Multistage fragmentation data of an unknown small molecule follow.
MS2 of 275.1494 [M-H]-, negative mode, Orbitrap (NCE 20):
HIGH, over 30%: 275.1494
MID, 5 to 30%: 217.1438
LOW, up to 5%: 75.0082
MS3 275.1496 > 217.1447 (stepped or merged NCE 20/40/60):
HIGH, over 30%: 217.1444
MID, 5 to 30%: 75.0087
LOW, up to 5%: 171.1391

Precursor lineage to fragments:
C13H23O6- -(C2H2O2)-> C11H21O4-
{"formula": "C13H24O6", "smiles": "O=C(O)COCCCCCCCCCOCC(=O)O"}
